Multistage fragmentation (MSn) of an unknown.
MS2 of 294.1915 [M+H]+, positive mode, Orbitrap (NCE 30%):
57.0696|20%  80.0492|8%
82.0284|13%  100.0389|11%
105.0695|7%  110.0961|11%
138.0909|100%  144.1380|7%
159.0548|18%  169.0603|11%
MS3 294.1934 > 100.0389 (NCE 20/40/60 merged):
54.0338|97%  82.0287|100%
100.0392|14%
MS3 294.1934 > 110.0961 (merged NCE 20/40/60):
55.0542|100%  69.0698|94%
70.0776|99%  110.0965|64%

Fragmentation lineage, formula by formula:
C14H24N5O2+ -(C7H12N4O2)-> C7H12N+
1. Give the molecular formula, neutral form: C14H23N5O2
2. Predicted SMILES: COCC(N)Cc1cn(Cc2coc(C(C)(C)C)n2)nn1
